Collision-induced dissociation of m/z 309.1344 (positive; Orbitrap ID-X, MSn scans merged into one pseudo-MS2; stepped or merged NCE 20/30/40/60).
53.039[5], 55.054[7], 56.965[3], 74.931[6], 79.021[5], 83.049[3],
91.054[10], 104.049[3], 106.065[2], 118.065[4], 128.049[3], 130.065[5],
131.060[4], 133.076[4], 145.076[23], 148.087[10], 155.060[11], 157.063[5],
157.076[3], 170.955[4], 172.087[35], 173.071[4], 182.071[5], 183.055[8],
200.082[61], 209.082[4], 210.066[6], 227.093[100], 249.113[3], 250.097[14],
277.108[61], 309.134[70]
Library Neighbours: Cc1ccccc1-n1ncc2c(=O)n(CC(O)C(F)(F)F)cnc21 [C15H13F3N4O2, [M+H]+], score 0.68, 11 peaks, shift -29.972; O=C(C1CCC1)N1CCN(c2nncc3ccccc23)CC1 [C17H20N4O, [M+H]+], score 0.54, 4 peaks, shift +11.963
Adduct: [M+H]+
Neutral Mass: 308.1273
Formula: C17H16N4O2
Neutral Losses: CH4O (methanol) to 277.108
Groups: methoxy; benzene ring; pyrazole; pyrimidine; alkyne
Smiles: COCC#CCn1cnc2c(cnn2-c2ccc(C)cc2)c1=O
Name: 5-(4-methoxybut-2-yn-1-yl)-1-(4-methylphenyl)-1H,4H,5H-pyrazolo[3,4-d]pyrimidin-4-one
